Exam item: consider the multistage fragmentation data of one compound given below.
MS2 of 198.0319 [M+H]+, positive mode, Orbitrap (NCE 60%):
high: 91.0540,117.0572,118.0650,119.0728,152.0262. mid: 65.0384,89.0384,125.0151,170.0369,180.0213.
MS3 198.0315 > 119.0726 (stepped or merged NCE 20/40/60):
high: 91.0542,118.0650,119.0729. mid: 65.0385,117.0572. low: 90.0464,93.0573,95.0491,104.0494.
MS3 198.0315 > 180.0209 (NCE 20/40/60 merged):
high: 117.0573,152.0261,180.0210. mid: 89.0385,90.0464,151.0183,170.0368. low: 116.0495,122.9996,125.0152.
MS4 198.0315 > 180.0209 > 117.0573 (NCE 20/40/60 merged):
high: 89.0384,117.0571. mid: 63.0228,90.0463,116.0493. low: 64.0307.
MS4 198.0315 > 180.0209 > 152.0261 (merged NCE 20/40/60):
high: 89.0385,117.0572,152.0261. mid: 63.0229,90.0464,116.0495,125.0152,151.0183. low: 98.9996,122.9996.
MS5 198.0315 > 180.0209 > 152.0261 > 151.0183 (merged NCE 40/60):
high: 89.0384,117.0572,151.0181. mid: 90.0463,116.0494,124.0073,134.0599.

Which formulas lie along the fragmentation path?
C9H9ClNO2+ -(CClO2)-> C8H9N+
C9H9ClNO2+ -(H2O)-> C9H7ClNO+ -(CClO)-> C8H7N+
C9H9ClNO2+ -(H2O)-> C9H7ClNO+ -(CO)-> C8H7ClN+ -(H)-> C8H6ClN+
Based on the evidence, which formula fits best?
C9H8ClNO2
Top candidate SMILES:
O=C(O)c1cc2c(cc1Cl)NCC2
